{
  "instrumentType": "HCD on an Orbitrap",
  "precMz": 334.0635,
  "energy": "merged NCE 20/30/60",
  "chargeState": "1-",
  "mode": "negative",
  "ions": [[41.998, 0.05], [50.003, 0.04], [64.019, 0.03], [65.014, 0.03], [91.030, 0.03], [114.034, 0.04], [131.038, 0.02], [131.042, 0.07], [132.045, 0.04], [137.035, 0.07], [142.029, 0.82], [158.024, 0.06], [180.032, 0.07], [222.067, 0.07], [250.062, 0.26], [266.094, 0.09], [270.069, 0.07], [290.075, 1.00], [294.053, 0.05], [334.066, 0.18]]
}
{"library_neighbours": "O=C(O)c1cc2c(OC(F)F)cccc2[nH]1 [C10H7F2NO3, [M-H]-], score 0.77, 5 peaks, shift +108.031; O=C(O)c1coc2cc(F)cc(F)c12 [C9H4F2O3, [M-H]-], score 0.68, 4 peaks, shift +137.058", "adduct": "[M-H]-", "formula": "C15H11F2N3O4", "diagnostic_ions": "41.998 = cyanate", "smiles": "Cn1ncc(C(=O)Nc2ccc3oc(C(=O)O)cc3c2)c1C(F)F", "name": "5-[5-(difluoromethyl)-1-methyl-1H-pyrazole-4-amido]-1-benzofuran-2-carboxylic acid"}
